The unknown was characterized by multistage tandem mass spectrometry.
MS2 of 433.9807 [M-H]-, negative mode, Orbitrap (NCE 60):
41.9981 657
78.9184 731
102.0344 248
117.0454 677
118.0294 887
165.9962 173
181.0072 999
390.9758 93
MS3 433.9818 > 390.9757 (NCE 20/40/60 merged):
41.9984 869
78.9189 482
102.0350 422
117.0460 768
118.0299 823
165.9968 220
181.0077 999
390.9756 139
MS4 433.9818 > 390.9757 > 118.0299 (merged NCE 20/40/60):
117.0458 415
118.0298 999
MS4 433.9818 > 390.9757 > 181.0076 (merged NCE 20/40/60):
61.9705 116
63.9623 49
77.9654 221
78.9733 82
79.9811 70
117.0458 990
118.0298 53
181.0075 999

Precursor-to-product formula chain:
C17H13BrN3O4S- -(CHNO)-> C16H12BrN2O3S- -(C9H7BrO)-> C7H5N2O2S-
Q: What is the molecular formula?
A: C17H14BrN3O4S
Q: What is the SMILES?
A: Cc1cc(Br)ccc1CC(=O)NS(=O)(=O)c1cccc(-c2nnco2)c1
